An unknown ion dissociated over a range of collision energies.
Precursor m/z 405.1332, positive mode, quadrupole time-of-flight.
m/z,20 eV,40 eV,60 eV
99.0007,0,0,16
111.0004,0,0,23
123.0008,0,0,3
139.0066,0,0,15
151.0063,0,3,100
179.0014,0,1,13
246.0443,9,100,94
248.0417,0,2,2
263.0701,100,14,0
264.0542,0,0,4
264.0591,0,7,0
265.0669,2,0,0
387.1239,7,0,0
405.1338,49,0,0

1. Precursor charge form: [M+H]+
2. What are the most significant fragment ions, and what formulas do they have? 246.0443 C12H9ClN3O+; 111.0004 C6H4Cl+
3. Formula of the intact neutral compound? C19H21ClN4O4
4. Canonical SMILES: O=C(O)CC1(NC(=O)c2nc(C3CC3)n(-c3ccccc3Cl)n2)CCOCC1
5. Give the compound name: 2-{4-[1-(2-chlorophenyl)-5-cyclopropyl-1H-1,2,4-triazole-3-amido]oxan-4-yl}acetic acid
